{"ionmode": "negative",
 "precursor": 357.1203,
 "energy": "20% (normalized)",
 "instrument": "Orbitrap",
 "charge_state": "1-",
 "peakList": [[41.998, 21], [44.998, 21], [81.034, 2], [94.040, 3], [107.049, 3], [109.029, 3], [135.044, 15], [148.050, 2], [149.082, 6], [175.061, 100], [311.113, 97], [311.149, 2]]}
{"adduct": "[M+HCOO]-", "candidate_formulas": "C8H17F5N4O3 (+0.1 ppm), C16H16N4O3 (-0.5 ppm), C12H20F3N2O2P (+2.1 ppm), C11H17ClN8O (+2.3 ppm), C13H25FO3S2 (-2.6 ppm); 22 CHNOPSFCl formulas within 5 ppm", "formula": "C16H16N4O3", "smiles": "O=C(Cc1ccc2c(c1)OCO2)N1CC(Nc2ccncn2)C1"}
